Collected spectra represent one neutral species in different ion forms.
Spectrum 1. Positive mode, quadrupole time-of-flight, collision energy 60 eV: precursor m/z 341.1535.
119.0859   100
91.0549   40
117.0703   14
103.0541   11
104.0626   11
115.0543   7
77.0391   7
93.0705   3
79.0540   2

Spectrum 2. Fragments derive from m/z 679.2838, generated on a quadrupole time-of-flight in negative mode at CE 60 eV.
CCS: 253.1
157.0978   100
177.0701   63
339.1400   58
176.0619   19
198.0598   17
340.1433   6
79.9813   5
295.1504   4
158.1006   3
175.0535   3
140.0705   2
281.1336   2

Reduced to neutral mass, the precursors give 340.1462 from 341.1535 as [M+H]+, 340.1455 from 679.2838 as [2M-H]-.
Suggest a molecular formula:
C16H24N2O4S
Annotated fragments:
from the [M+H]+ precursor, 119.0859 C9H11+; 117.0703 C9H9+; 104.0626 C8H8+; 103.0541 C8H7+; 91.0549 C7H7+
Proposed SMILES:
Cc1cccc(C)c1CS(=O)(=O)NC1CCN(CC(=O)O)CC1
